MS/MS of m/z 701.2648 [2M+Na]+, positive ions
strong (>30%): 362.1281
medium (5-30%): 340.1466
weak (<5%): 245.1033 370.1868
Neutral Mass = 339.1383
Formula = C19H18FN3O2
Instrument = Bruker timsTOF Pro 2
Collision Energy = 20 eV
Ccs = 264.9
